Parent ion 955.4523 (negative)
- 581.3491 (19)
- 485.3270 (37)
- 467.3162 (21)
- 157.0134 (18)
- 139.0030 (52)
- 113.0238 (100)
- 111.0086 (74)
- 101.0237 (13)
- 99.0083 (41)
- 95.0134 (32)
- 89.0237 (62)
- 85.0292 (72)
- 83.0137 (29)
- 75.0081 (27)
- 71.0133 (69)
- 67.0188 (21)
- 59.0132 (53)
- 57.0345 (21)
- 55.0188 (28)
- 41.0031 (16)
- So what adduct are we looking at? [M-H]-
- Mass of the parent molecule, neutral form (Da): 956.4617
- what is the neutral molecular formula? C47H72O20
- Major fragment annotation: 113.0238 C5H5O3-; 111.0086 C5H3O3-; 85.0292 C4H5O2-
- Diagnostic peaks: 113.0238 = hexuronic-acid or hexose ring fragment; 59.0132 = acetate or sugar cross-ring ion
- Assign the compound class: Lipids and lipid-like molecules / Steroids and steroid derivatives
- Predicted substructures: carboxylic acid; ester; aldehyde; alcohol; glycoside
- Which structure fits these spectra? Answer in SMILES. CC1(C)CCC2(C(=O)OC3OC(CO)C(O)C(O)C3O)CCC3(C)C(=CCC4C5(C)CC(O)C(OC6OC(C(=O)O)C(O)C(OC7OCC(O)C(O)C7O)C6O)C(C)(C=O)C5CCC43C)C2C1
- Best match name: Celosin H
- Which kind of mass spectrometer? Orbitrap ID-X, MSn scans merged into one pseudo-MS2
- CE: NCE 20/40/45/60 merged
